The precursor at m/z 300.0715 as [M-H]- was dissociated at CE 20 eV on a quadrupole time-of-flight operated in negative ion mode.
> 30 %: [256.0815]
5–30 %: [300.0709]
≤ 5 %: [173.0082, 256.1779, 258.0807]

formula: C13H16FNO4S
rdbe: 6
name: (3R)-1-(3-fluoro-5-methylbenzenesulfonyl)piperidine-3-carboxylic acid
smiles: Cc1cc(F)cc(S(=O)(=O)N2CCCC(C(=O)O)C2)c1
